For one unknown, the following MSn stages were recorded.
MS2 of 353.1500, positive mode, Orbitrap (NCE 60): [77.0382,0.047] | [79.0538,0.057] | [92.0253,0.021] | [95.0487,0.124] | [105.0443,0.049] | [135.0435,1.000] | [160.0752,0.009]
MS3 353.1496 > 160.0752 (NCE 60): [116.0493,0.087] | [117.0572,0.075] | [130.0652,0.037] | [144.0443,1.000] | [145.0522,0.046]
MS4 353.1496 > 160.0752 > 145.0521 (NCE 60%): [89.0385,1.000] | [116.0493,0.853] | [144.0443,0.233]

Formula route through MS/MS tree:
C20H21N2O4+ -(C10H11NO3)-> C10H10NO+ -(CH3)-> C9H7NO+
Adduct: [M+H]+
Formula: C20H20N2O4
Smiles: COC(=O)C(Cc1c[nH]c2ccccc12)NC(=O)c1ccccc1OC
